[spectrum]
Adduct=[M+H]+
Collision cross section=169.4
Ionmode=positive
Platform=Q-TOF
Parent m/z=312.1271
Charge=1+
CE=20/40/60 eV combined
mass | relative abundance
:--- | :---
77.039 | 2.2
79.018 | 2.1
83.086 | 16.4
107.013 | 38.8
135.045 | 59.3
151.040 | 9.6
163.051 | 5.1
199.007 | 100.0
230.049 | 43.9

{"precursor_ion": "C15H22NO4S+", "fragments": "230.049 C9H12NO4S+; 199.007 C8H7O4S+; 135.045 C8H7O2+", "formula": "C15H21NO4S", "smiles": "CN(C1CC(C)(C)C1)S(=O)(=O)c1ccc2c(c1)OCCO2", "name": "N-(3,3-dimethylcyclobutyl)-N-methyl-2,3-dihydro-1,4-benzodioxine-6-sulfonamide"}
